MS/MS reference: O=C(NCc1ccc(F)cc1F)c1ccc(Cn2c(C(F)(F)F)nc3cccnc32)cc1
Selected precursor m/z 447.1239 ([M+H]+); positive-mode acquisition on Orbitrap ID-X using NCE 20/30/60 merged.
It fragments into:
447.123  395
304.069  25
260.088  1000
242.077  47
232.093  95
215.067  24
142.046  76
127.035  311
119.049  25
118.041  24
91.054  807
